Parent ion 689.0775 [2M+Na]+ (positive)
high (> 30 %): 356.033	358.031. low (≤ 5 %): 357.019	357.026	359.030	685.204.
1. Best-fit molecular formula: C13H16ClNO5S
2. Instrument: Bruker timsTOF Pro 2
3. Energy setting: 20/40/60 eV combined
4. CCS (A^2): 239.0
